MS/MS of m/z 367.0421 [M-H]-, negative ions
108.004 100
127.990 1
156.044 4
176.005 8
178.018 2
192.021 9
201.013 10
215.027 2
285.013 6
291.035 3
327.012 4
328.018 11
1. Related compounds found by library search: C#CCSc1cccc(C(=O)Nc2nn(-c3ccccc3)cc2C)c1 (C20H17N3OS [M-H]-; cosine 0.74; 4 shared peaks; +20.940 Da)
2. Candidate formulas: C13H18FO7PS (-0.3 ppm), C18H13ClN4OS (-1.3 ppm), C20H9N4O2P (+8.3 ppm); 176 CHNOPSFCl formulas within 10 ppm
3. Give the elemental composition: C18H13ClN4OS
4. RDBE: 14
5. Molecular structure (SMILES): C#CCSc1cccc(C(=O)Nc2ccn(-c3ncccc3Cl)n2)c1
6. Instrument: Bruker timsTOF Pro 2
7. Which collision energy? 40 eV
8. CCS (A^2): 193.9
